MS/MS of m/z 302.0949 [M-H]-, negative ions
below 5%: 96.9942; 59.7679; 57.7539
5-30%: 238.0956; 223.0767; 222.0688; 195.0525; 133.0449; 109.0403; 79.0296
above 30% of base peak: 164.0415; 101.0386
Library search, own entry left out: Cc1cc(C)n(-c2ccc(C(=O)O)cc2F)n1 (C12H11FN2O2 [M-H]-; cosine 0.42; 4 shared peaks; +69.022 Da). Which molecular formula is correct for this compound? C15H14FN3O3. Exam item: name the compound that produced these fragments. 6-fluoro-2-(1-methyl-1H-pyrazole-4-carbonyl)-1,2,3,4-tetrahydroisoquinoline-7-carboxylic acid. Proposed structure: O=C(c1cnn(C)c1)N1CCc2cc(F)c(C(=O)O)cc2C1. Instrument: Bruker timsTOF Pro 2. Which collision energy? 60 eV. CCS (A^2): 187.3.
